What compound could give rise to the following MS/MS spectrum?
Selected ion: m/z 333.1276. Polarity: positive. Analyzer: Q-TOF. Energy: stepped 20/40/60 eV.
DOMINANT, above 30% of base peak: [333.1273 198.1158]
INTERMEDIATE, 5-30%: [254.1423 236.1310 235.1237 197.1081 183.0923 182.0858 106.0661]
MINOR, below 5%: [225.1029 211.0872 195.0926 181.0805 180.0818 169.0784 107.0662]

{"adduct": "[M+H]+", "precursor_ion": "C17H21N2O3S+", "formula": "C17H20N2O3S", "rdbe": "9", "smiles": "CC(C(=O)Nc1ccccc1N(C)c1ccccc1)S(C)(=O)=O"}
